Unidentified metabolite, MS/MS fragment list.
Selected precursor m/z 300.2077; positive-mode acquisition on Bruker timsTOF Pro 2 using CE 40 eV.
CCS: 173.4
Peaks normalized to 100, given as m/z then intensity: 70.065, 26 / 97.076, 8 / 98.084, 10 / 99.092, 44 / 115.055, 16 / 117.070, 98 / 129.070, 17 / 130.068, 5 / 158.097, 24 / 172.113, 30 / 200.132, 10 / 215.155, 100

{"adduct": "[M+H]+", "neutral_mass": "299.1998", "precursor_ion": "C18H26N3O+", "formula": "C18H25N3O", "groups": "amide, tertiary amine, benzene ring, piperazine", "name": "N-cyclopropyl-2-[4-(2,3-dihydro-1H-inden-2-yl)piperazin-1-yl]acetamide", "smiles": "O=C(CN1CCN(C2Cc3ccccc3C2)CC1)NC1CC1"}
